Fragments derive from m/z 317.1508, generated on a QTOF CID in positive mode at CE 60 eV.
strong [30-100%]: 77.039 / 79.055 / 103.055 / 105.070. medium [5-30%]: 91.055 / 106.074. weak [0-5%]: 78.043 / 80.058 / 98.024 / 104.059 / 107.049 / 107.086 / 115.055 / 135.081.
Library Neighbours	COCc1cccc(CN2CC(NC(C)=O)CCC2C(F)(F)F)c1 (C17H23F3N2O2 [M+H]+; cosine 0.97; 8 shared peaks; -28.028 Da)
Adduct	[M+H]+
Candidate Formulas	C9H22ClFN6O3 (+2.9 ppm), C17H20N2O4 (+3.8 ppm), C14H24ClF3O2 (+5.8 ppm), C17H21ClN4 (-6.2 ppm), C22H20O2 (-8.9 ppm); 46 CHNOPSFCl formulas within 10 ppm
Formula	C17H20N2O4
Fragments	105.070 C8H9+; 103.055 C8H7+; 91.055 C7H7+; 79.055 C6H7+; 77.039 C6H5+
Diagnostic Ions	77.039 = phenyl
Smiles	C1CC1N(C(=O)COc1cc(C)ccc1C)C1CC(=O)NC1=O
